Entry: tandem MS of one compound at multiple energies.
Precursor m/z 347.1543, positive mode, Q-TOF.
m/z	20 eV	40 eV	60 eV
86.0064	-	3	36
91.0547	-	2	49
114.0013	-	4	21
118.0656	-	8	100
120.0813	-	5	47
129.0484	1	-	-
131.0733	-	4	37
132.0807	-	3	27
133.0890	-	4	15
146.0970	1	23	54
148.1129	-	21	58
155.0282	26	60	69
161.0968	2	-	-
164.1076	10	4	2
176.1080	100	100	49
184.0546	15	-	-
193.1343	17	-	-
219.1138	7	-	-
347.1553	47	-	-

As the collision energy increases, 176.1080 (C11H14NO+) gives way to 118.0656 (C8H8N+) as the dominant ion.
Question: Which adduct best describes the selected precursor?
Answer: [M+H]+
Question: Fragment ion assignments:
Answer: 193.1343 C11H17N2O+, 184.0546 C7H10N3OS+, 176.1080 C11H14NO+, 164.1076 C10H14NO+, 155.0282 C6H7N2OS+, 148.1129 C10H14N+, 146.0970 C10H12N+, 133.0890 C9H11N+
Question: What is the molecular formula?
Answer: C17H22N4O2S
Question: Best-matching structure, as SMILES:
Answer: C(=O)(NCc1ccccc1N1CCOCC1)c1c(C)nsc1NC
